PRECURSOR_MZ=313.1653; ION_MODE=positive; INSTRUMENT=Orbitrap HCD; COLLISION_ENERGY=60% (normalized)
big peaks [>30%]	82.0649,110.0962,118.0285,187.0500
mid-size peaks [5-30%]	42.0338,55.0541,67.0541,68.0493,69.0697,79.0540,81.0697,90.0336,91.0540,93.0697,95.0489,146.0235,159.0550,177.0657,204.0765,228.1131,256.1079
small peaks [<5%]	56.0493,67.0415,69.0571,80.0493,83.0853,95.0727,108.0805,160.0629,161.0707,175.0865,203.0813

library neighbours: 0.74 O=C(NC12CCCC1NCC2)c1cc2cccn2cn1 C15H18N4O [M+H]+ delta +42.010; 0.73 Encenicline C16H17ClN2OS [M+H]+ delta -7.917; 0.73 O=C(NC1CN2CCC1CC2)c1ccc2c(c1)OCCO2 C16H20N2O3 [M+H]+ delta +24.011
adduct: [M+H]+
candidate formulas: C12H21ClN8 (+0.8 ppm), C17H20N4O2 (-1.9 ppm), C8H22FN8O2P (-2.3 ppm), C10H20N10S (-4.1 ppm); 16 CHNOPSFCl formulas within 5 ppm
formula: C17H20N4O2
fragments: 187.0500 C10H7N2O2+, 159.0550 C9H7N2O+, 110.0962 C7H12N+, 82.0649 C5H8N+, 81.0697 C6H9+
smiles: Cc1nc2cc(C(=O)NC3CCNC34CCC4)ccc2c(=O)[nH]1
